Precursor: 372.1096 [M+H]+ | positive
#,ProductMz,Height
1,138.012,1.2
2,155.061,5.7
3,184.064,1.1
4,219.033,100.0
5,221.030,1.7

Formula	C17H17ClF3N3O
Smiles	Cc1cn(-c2ccccc2Cl)nc1C(=O)N1CCCC(C(F)(F)F)C1
Instrument	Bruker timsTOF Pro 2
Collision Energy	40 eV
Ccs	177.8
